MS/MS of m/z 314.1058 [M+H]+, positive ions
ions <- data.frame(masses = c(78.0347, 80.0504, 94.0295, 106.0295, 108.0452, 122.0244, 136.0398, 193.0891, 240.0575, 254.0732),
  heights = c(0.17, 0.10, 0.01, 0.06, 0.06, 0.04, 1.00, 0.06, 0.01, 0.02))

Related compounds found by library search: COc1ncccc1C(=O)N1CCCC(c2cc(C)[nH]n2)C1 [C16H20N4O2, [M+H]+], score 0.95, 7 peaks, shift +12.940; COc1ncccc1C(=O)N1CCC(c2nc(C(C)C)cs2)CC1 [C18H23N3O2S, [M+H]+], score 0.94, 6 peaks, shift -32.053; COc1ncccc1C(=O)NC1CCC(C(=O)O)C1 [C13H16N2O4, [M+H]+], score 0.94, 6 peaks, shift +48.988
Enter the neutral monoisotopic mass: 313.0975
Provide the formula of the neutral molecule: C15H12FN5O2
What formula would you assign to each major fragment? 136.0398 C7H6NO2+, 122.0244 C6H4NO2+
Give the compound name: N-[2-fluoro-5-(1H-1,2,4-triazol-3-yl)phenyl]-2-methoxypyridine-3-carboxamide
Elucidated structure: COc1ncccc1C(=O)Nc1cc(-c2nc[nH]n2)ccc1F
MS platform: Bruker timsTOF Pro 2
Energy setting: 40 eV
Collision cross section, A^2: 175.5
